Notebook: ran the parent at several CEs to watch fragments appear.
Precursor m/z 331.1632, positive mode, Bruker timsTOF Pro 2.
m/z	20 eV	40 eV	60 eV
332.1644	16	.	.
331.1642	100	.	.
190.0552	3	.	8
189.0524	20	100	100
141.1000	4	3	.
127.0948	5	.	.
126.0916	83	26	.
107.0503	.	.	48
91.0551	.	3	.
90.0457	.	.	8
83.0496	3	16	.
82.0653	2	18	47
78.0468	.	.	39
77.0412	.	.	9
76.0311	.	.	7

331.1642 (C16H22F3N2O2+) rules the low-energy spectrum, and 189.0524 (C9H8F3O+) rules the high-energy one.
{"adduct": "[M+H]+", "fragments": "189.0524 C9H8F3O+; 126.0916 C7H12NO+; 83.0496 C5H7O+; 82.0653 C5H8N+; 78.0468 C6H6+", "formula": "C16H21F3N2O2", "smiles": "O=C(CC1CCNCC1)NCc1ccc(OCC(F)(F)F)cc1"}
